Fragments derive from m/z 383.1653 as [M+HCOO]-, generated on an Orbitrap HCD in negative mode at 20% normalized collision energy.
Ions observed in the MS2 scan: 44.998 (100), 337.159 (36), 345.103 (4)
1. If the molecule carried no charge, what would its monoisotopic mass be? 338.1664
2. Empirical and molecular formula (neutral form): C17H26N2O3S
3. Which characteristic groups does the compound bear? amide, sulfonamide, benzene ring
4. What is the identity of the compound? N-cyclohexyl-4-(diethylsulfamoyl)benzamide
5. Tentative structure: CCN(CC)S(=O)(=O)c1ccc(C(=O)NC2CCCCC2)cc1
